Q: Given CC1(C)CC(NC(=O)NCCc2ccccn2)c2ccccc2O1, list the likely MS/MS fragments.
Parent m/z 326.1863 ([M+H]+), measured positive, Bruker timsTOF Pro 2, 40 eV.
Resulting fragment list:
161.0967 1000
106.0655 577
149.0714 363
119.0496 316
91.0546 154
107.0497 119
123.0921 117
133.0653 116
146.0733 101
105.0703 58
133.1015 58
94.0656 47
143.0854 30
132.0572 27
78.0341 27
Collision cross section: 180.6
